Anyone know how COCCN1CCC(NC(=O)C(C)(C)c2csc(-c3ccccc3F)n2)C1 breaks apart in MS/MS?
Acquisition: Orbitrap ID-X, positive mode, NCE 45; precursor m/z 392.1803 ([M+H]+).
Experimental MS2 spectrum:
59.0491;9
70.0650;6
88.0756;3
96.0807;13
128.1070;34
220.0594;100
